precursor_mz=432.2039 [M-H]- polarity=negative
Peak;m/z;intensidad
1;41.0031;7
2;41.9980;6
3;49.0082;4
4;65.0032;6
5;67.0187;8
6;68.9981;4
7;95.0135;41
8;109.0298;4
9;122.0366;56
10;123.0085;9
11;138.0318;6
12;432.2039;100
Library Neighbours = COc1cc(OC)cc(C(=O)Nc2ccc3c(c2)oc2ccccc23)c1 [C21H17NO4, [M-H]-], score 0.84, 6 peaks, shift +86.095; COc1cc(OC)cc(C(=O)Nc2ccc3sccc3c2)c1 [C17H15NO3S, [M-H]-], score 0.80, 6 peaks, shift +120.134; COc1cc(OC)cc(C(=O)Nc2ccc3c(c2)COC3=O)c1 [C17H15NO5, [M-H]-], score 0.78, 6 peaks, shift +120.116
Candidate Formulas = C24H27N5O3 (-0.5 ppm), C17H33ClN7O2P (-2.3 ppm), C14H33FN5O7P (+2.3 ppm), C19H27F4N5O2 (+2.5 ppm), C15H36ClN5O5S (-3.2 ppm); 55 CHNOPSFCl formulas within 5 ppm
Formula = C24H27N5O3
Fragments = 41.9980 CNO-
Diagnostic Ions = 41.9980 = cyanate
Groups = amide, methoxy, tertiary amine, benzene ring, piperazine
Smiles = COc1cc(OC)cc(C(=O)Nc2ccc(-c3ccc(N4CCN(C)CC4)nn3)cc2)c1
Instrument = Orbitrap ID-X, MSn scans merged into one pseudo-MS2
Collision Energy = NCE 20/40/60 merged
